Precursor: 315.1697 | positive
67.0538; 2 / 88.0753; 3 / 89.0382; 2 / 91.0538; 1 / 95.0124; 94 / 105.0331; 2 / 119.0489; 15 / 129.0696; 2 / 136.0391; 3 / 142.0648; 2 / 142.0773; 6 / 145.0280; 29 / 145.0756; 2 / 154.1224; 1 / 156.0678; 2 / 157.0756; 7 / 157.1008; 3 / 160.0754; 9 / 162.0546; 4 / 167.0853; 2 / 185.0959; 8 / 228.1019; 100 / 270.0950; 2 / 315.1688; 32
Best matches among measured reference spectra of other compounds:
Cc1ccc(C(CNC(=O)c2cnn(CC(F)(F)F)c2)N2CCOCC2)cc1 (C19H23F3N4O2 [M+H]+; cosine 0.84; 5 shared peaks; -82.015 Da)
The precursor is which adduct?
[M+H]+
Which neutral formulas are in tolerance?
C10H26N4O5S (+0.1 ppm), C18H22N2O3 (-2.0 ppm), C11H19FN8O2 (+2.9 ppm), C11H28ClN4O2P (-4.5 ppm), C13H25F3N2OS (-4.9 ppm); 17 CHNOPSFCl formulas within 5 ppm
Determine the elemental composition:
C18H22N2O3
Assigned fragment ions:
228.1019 C14H14NO2+, 185.0959 C13H13O+, 160.0754 C10H10NO+, 157.0756 C10H9N2+, 95.0124 C5H3O2+
Annotation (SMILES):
Cc1ccc(C(CNC(=O)c2ccco2)N2CCOCC2)cc1
Instrument:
Orbitrap ID-X
Collision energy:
stepped or merged NCE 15/20/30/45/60
